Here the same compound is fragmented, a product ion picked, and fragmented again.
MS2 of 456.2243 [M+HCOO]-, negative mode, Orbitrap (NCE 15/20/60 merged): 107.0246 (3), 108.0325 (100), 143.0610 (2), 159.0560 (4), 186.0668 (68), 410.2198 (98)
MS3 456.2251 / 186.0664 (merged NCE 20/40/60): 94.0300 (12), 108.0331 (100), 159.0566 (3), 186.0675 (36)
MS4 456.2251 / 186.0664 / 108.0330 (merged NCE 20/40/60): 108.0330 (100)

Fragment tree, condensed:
C23H30N5O5-, minus C13H22N2O4 gives C10H8N3O-, minus C5H4N gives C5H4N2O-
Q: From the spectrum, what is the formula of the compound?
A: C22H29N5O3
Q: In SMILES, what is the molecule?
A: CCC(CC)C(=O)N1CCC(NC(=O)Nc2ccc(Oc3cccnc3)nc2)CC1
